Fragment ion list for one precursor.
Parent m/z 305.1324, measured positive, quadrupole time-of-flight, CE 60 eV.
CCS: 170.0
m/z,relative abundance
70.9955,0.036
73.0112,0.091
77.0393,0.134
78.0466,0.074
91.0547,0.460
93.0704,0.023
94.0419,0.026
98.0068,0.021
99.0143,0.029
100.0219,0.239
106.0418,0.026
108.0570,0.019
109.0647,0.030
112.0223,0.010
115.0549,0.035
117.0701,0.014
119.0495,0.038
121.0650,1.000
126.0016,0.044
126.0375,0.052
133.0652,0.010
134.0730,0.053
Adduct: [M+H]+
Neutral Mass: 304.1245
Precursor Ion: C16H21N2O2S+
Fragments: 121.0650 C8H9O+, 100.0219 C4H6NS+, 91.0547 C7H7+
Diagnostic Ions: 121.0650 = methoxybenzyl; 91.0547 = benzyl/tropylium; 77.0393 = phenyl
Formula: C16H20N2O2S
Rdbe: 8
Groups: amide; methoxy; benzene ring; thiazole
Smiles: COc1ccc(CC(C)N(C)C(=O)c2scnc2C)cc1
